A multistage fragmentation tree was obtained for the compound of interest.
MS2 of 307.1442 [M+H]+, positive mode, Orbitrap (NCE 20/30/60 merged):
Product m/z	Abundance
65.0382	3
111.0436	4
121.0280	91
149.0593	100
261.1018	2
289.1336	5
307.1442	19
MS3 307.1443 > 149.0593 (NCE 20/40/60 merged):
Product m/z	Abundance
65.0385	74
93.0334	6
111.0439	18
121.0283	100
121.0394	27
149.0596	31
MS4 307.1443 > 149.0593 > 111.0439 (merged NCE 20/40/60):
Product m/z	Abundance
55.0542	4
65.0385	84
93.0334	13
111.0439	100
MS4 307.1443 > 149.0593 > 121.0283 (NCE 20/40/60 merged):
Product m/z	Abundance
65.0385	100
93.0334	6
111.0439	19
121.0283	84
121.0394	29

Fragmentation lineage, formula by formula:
C19H19N2O2+ -(C10H10N2)-> C9H9O2+ -(C3H2)-> C6H7O2+
C19H19N2O2+ -(C10H10N2)-> C9H9O2+ -(C2H4)-> C7H5O2+
Formula: C19H18N2O2
Smiles: CCOc1ccc(C(=O)Nc2cccc3ccc(C)nc23)cc1
Name: 4-ethoxy-N-(2-methylquinolin-8-yl)benzamide
